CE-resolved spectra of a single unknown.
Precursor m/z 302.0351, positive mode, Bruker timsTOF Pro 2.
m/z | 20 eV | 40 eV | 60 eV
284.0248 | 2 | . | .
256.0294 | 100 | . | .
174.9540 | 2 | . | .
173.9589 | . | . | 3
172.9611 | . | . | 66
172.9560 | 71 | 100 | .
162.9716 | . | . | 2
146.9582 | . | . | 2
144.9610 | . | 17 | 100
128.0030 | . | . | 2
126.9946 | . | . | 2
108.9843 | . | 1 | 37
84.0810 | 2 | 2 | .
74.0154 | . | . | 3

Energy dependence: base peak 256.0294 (C12H12Cl2NO+) at low CE -> 144.9610 (C6H3Cl2+) at high CE.
By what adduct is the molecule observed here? [M+H]+
Which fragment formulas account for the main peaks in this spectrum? 256.0294 C12H12Cl2NO+; 172.9560 C7H3Cl2O+; 144.9610 C6H3Cl2+; 108.9843 C6H2Cl+
From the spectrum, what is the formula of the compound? C13H13Cl2NO3
Please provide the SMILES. O=C(NC1(C(=O)O)CCCC1)c1cc(Cl)ccc1Cl
